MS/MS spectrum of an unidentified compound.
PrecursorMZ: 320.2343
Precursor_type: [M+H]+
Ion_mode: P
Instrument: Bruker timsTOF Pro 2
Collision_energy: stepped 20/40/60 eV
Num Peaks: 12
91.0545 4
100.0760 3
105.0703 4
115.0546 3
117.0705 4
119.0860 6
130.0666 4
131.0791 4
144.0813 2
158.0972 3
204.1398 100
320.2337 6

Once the [M+H]+ adduct is accounted for, M = 320.2343 - 1.0073 = 319.2270 Da.
Within 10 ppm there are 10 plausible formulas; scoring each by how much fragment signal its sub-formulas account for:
C15H30FN3O3 -0.3 ppm, 78%
C18H29N3O2 +3.3 ppm, 94%
C11H26FN9O +8.1 ppm, 81%
C18H29N3O2 explains the most fragment signal, so it is taken as the formula (+3.3 ppm, 6 rings plus double bonds).
Peak-by-peak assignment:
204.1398 C13H18NO+, loss of C5H12N2O
130.0666 C9H8N+, loss of C9H22N2O2
119.0860 C9H11+, loss of C9H19N3O2
117.0705 C9H9+, loss of C9H21N3O2
105.0703 C8H9+, loss of C10H21N3O2
Fragmentation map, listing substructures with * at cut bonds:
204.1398 *C(CN1CCOCC1)c1ccccc1C
119.0860 *CC(*)c1ccccc1C
117.0705 *CC(*)c1ccccc1C
105.0703 *C(*)c1ccccc1C
Answer: 2-{[1-(2-methylphenyl)-2-(morpholin-4-yl)ethyl]amino}-N-(propan-2-yl)acetamide; C18H29N3O2; Cc1ccccc1C(CN1CCOCC1)NCC(=O)NC(C)C
